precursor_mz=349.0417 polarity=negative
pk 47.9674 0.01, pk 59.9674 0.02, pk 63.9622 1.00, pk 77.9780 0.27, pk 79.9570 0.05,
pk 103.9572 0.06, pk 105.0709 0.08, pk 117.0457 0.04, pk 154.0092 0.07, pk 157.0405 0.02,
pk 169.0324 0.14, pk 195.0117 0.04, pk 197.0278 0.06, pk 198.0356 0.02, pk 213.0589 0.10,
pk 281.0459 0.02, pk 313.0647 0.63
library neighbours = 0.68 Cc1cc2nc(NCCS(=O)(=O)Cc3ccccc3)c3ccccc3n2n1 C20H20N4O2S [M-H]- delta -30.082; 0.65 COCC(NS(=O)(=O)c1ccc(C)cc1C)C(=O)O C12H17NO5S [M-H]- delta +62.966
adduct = [M+Cl]-
neutral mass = 314.0725
candidate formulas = C16H14N2O3S (-0.7 ppm), C10H13F3N2O6 (-0.9 ppm), C19H10F4 (+1.4 ppm); 37 CHNOPSFCl formulas within 5 ppm
formula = C16H14N2O3S
rdbe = 11
groups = amide; sulfone; nitrile; benzene ring
smiles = N#Cc1ccc(NC(=O)CS(=O)(=O)Cc2ccccc2)cc1
instrument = Orbitrap ID-X, MSn scans merged into one pseudo-MS2
collision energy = NCE 15/20/40/60 merged
